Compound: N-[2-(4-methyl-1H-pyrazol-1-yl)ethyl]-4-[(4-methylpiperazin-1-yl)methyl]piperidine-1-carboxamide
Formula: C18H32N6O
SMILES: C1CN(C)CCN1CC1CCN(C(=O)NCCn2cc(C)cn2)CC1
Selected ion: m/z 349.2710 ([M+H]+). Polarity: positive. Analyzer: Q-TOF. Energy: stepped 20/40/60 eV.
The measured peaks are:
152.083	100
98.097	63
349.271	55
198.197	49
109.077	22
267.218	18
167.119	12
181.170	4
83.062	4
224.177	3
101.108	2
113.108	2
CCS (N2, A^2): 179.6
